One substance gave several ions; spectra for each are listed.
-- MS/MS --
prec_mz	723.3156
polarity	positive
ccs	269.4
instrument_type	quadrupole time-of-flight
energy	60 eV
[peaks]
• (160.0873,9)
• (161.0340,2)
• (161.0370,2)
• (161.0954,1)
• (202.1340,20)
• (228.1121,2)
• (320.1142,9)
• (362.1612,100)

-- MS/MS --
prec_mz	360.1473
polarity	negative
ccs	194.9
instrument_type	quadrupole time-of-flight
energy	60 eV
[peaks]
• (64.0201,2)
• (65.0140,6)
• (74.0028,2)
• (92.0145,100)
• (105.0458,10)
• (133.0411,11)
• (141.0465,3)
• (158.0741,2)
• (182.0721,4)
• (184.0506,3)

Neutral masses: 361.1542 from 723.3156 as [2M+H]+, 361.1546 from 360.1473 as [M-H]-.
1. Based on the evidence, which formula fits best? C20H19N5O2
2. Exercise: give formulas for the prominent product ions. from the [2M+H]+ precursor, 362.1612 C20H20N5O2+, 320.1142 C17H14N5O2+, 202.1340 C12H16N3+, 160.0873 C9H10N3+
3. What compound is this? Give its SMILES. O=C(Nc1cccc(-c2nccn2CCC)c1)c1cc(-c2ccco2)[nH]n1
